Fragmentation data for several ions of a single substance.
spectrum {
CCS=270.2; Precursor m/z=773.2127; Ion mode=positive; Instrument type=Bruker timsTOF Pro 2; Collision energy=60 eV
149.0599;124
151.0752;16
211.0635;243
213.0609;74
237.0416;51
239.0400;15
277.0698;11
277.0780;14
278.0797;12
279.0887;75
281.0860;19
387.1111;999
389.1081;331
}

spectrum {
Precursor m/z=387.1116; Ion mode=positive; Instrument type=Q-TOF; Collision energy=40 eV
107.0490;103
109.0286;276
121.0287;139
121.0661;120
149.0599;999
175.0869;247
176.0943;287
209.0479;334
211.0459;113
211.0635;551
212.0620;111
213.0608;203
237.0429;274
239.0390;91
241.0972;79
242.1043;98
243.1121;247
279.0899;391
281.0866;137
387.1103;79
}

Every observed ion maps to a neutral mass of 386.1027 from 773.2127 as [2M+H]+, 386.1043 from 387.1116 as [M+H]+.
Formula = C20H19ClN2O4
Fragments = from the [2M+H]+ precursor, 387.1111 C20H20ClN2O4+, 279.0887 C14H16ClN2O2+, 211.0635 C10H12ClN2O+, 149.0599 C9H9O2+
Smiles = CC1Oc2ccccc2OC1C(=O)Nc1ccc(N2CCCC2=O)c(Cl)c1
Name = N-[3-chloro-4-(2-oxopyrrolidin-1-yl)phenyl]-3-methyl-2,3-dihydro-1,4-benzodioxine-2-carboxamide
